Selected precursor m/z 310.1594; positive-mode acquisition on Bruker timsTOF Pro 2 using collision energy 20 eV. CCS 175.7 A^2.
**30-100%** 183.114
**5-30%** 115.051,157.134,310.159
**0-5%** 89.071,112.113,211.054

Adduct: [M+H]+
Neutral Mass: 309.1511
Precursor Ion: C15H24N3O2S+
Fragments: 183.114 C9H15N2O2+; 157.134 C8H17N2O+; 115.051 C4H7N2O2+; 112.113 C7H14N+
Formula: C15H23N3O2S
Name: 1-{2-[cyclopentyl(methyl)amino]acetyl}-3-[2-(thiophen-2-yl)ethyl]urea
Smiles: CN(CC(=O)NC(=O)NCCc1cccs1)C1CCCC1
